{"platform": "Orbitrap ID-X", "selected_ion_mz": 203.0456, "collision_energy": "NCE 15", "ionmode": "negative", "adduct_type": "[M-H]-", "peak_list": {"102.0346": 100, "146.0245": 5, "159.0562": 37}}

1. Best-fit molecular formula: C10H8N2O3
2. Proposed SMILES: c1cccc2c(C(=O)O)nn(C)c(=O)c12
